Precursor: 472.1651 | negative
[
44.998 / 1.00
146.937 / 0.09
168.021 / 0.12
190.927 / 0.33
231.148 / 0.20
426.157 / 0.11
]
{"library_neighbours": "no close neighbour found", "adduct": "[M+HCOO]-", "formula": "C23H26ClN3O3", "precursor_ion": "C24H27ClN3O5-", "neutral_losses": "CH2O2 (formic acid from the adduct) to 426.157", "smiles": "CC(NC(=O)C1CCN(C(=O)N2CCOc3ccc(Cl)cc32)CC1)c1ccccc1", "name": "1-(6-CHLORO-3,4-DIHYDRO-2H-1,4-BENZOXAZINE-4-CARBONYL)-N-(1-PHENYLETHYL)PIPERIDINE-4-CARBOXAMIDE", "instrument": "Orbitrap ID-X", "collision_energy": "20% (normalized)"}
